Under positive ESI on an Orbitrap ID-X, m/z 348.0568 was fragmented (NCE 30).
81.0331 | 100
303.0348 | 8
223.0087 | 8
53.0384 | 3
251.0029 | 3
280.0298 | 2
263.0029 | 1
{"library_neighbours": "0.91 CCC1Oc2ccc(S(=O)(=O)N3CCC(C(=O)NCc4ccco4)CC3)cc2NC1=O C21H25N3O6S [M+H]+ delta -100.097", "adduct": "[M+H]+", "formula": "C16H14ClN3O2S", "smiles": "c1ccoc1CNC(=O)Cc1csc(Nc2cccc(Cl)c2)n1"}
